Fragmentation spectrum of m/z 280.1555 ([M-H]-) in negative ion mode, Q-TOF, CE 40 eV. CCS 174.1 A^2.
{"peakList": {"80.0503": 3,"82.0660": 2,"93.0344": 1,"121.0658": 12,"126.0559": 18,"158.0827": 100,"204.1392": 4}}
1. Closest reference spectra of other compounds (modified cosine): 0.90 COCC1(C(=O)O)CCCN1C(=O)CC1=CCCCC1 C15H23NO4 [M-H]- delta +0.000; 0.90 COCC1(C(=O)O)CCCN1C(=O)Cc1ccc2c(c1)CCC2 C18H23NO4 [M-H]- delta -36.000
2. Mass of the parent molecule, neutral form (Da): 281.1627
3. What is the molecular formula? C15H23NO4
4. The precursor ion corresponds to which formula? C15H22NO4-
5. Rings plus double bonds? 5
6. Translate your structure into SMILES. COC1CC(CC(=O)O)N(C(=O)CC2=CCCCC2)C1
